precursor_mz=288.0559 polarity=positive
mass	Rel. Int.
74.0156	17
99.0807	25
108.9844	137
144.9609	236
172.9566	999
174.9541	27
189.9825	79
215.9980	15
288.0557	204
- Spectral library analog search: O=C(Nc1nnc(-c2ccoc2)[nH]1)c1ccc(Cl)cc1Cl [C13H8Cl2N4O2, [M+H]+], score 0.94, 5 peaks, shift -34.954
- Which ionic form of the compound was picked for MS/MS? [M+H]+
- Monoisotopic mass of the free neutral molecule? 287.0480
- Which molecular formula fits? C13H15Cl2NO2
- Functional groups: amide; benzene ring; aryl chloride
- Can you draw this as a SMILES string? CC(NC(=O)c1c(Cl)cccc1Cl)C1CCOC1
- Instrument: Bruker timsTOF Pro 2
- CE: stepped 20/40/60 eV
- Collision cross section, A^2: 157.2
